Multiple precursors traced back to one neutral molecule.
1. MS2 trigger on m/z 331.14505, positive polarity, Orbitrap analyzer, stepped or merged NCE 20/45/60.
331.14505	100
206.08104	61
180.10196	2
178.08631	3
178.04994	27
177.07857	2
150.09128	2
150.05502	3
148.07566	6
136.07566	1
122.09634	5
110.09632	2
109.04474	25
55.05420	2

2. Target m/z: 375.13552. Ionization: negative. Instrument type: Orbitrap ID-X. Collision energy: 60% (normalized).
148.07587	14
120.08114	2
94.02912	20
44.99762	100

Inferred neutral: 330.1378 from 331.14505 as [M+H]+, 330.1373 from 375.13552 as [M+HCOO]-
FORMULA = C18H19FN2O3
SMILES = COc1cc(=O)n2c(c1C(=O)NCc1ccc(F)cc1)CCCC2
